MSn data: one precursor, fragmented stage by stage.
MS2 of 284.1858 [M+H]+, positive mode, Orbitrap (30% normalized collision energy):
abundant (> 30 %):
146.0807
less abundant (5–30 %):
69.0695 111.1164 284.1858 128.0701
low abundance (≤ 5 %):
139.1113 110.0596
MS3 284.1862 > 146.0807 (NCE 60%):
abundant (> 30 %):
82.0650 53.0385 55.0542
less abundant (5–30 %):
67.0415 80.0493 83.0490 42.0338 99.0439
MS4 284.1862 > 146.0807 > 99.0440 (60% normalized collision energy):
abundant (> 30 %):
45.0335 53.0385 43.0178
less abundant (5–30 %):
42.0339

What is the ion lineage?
C15H26NO4+ -(C9H14O)-> C6H12NO3+ -(CH5NO)-> C5H7O2+
Assigned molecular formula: C15H25NO4
SMILES: O=C(CC1CCCCCC1)N1CCC(O)(C(=O)O)CC1
